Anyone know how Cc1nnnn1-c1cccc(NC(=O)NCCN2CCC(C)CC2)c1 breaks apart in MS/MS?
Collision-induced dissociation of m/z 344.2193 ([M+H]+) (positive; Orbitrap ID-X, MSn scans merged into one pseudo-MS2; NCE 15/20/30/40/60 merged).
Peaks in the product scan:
- strong (over 30%): 44.049 [C2H6N+],126.128 [C8H16N+],143.154 [C8H19N2+],169.133 [C9H17N2O+],217.108,316.213,344.219 [C17H26N7O+]
- medium (5 to 30%): 55.054 [C4H7+],56.049 [C3H6N+],58.065 [C3H8N+],69.070 [C5H9+],84.081 [C5H10N+],90.034 [C6H4N+],99.055 [C4H7N2O+],131.060 [C8H7N2+],146.071 [C8H8N3+],149.071 [C8H9N2O+],173.082,174.066 [C9H8N3O+]
- weak (up to 5%): 86.096 [C5H12N+]
